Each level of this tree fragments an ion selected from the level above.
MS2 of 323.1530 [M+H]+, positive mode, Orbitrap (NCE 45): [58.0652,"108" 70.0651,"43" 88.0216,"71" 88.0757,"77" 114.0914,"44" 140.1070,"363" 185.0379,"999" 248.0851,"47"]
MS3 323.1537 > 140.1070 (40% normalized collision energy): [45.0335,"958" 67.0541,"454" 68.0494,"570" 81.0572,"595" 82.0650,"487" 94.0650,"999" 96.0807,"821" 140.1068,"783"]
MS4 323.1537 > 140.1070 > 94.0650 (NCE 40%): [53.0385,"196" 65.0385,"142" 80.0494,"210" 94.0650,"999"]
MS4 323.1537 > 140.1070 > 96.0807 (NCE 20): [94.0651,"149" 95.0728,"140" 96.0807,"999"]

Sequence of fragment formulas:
C15H23N4O2S+ -(C7H9N3OS)-> C8H14NO+ -(C2H6O)-> C6H8N+
C15H23N4O2S+ -(C7H9N3OS)-> C8H14NO+ -(C2H4O)-> C6H10N+
FORMULA	C15H22N4O2S
SMILES	CN1CCOC2CCN(C(=O)c3csc(NC4CC4)n3)CC21
